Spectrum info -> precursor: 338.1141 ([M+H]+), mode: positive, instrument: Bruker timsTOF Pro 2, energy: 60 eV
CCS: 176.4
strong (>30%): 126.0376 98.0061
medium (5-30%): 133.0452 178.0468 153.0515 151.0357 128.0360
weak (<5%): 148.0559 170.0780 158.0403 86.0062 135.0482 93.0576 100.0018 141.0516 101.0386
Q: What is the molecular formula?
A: C16H17F2N3OS
Q: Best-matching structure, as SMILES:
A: CCC(NC(=O)N1CCc2c(F)ccc(F)c2C1)c1nccs1
